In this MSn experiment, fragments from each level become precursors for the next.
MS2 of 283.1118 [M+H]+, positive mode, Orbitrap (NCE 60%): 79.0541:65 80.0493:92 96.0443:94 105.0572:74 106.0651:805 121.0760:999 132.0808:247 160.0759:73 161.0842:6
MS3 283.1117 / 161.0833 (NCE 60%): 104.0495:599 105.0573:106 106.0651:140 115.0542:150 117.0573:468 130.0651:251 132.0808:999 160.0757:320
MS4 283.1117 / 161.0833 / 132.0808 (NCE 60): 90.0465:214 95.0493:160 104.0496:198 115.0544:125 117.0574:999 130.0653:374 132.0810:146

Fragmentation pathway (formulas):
C13H19N2O3S+, minus C3H8NO2S gives C10H11NO+, minus CHO gives C9H10N+
MolecularFormula:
C13H18N2O3S
Known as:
1-methanesulfonyl-N-[1-(pyridin-3-yl)ethyl]cyclobutane-1-carboxamide
Structural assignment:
CC(NC(=O)C1(S(C)(=O)=O)CCC1)c1cccnc1
